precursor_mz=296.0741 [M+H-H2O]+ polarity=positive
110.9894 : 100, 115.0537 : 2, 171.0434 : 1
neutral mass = 313.0773
candidate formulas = C17H15NO3S (+0.4 ppm), C15H9F2N5O (-0.4 ppm), C11H18Cl2FN3O2 (+4.4 ppm), C8H16ClN5O6 (-4.9 ppm), C10H18ClFN3O3P (+5.0 ppm); 28 CHNOPSFCl formulas within 5 ppm
formula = C17H15NO3S
precursor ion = C17H14NO2S+
fragments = 110.9894 C5H3OS+
groups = amide; alcohol; benzene ring; furan; thiophene
name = N-{2-[4-(furan-2-yl)phenyl]-2-hydroxyethyl}thiophene-2-carboxamide
smiles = O=C(NCC(O)c1ccc(-c2ccco2)cc1)c1cccs1
instrument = Orbitrap ID-X
collision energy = NCE 60
